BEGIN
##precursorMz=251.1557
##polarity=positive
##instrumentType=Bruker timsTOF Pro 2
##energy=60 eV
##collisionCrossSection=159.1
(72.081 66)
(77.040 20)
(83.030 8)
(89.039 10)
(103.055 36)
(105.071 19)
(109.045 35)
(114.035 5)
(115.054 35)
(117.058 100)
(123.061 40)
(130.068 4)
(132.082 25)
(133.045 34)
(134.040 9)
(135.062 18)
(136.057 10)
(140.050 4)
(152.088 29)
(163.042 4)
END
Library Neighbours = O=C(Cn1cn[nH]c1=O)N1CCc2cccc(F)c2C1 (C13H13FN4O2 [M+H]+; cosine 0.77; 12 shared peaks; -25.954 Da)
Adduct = [M+H]+
Candidate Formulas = C14H19FN2O (+1.1 ppm), C12H24FO2P (-5.5 ppm), C13H24ClFO (-6.2 ppm); 9 CHNOPSFCl formulas within 10 ppm
Formula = C14H19FN2O
Precursor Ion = C14H20FN2O+
Fragments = 133.045 C9H6F+, 123.061 C8H8F+, 115.054 C9H7+, 109.045 C7H6F+, 72.081 C4H10N+
Diagnostic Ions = 109.045 = fluorobenzyl, 72.081 = valine immonium
Groups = amide, primary amine, benzene ring, aryl fluoride
Smiles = C(N)(C(=O)N1CCc2c(F)cccc2C1)C(C)C
